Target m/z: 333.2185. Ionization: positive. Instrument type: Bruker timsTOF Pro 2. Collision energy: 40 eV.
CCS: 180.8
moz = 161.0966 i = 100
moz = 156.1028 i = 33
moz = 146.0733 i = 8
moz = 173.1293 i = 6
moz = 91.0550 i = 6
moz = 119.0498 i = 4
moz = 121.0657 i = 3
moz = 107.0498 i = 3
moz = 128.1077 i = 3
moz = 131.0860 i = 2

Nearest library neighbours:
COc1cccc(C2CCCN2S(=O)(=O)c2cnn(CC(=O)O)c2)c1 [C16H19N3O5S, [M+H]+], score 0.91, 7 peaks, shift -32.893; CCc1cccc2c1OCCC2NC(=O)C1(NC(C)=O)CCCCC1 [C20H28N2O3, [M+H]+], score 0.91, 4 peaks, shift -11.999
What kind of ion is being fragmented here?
[M+H]+
Formula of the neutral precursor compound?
C19H28N2O3
Fragmentation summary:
161.0966 C11H13O+, 156.1028 C8H14NO2+, 146.0733 C10H10O+
What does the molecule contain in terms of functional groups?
amide, methoxy, secondary amine, benzene ring
Proposed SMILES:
COc1cccc2c1CCCC2NCC1CCC(C(=O)N(C)C)O1
